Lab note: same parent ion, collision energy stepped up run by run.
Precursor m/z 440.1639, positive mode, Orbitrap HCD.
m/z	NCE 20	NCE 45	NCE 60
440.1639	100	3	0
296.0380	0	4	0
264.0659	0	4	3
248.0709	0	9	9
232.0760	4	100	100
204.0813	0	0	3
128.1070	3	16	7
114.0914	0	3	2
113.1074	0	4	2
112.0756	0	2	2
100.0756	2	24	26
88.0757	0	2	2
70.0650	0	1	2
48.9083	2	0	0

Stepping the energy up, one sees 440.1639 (C23H26N3O4S+) lose its lead to 232.0760 (C16H10NO+).
1. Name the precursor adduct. [M+H]+
2. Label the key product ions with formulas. 232.0760 C16H10NO+; 128.1070 C7H14NO+; 100.0756 C5H10NO+
3. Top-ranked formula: C23H25N3O4S
4. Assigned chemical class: Isoquinolones and derivatives
5. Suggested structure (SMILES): O=c1[nH]c2c(c3ccccc13)Cc1cc(S(=O)(=O)NCCCN3CCOCC3)ccc1-2
